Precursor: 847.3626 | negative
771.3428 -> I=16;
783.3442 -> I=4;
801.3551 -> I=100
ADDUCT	[M+HCOO]-
NEUTRAL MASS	802.3650
FORMULA	C40H50N8O10
RDBE	20
SMILES	CC(NC(=O)C(N)Cc1ccc(O)cc1)C(=O)NC(Cc1ccccc1)C(=O)NCC(=O)NC(Cc1ccc(O)cc1)C(=O)N1CCCC1C(=O)NC(CO)C(N)=O
NAME	Dermorphin
INSTRUMENT	Orbitrap ID-X
COLLISION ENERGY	NCE 15
